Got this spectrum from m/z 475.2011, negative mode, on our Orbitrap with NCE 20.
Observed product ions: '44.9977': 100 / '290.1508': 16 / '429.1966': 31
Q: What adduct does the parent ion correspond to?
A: [M+HCOO]-
Q: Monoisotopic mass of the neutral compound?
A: 430.2039
Q: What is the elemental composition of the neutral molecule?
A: C22H30N4O3S
Q: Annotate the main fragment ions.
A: 429.1966 C22H29N4O3S-, 290.1508 C15H20N3O3-
Q: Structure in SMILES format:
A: Cc1nc(C)sc1CCNC(=O)C(=O)NC(CN1CCOCC1)c1ccc(C)cc1
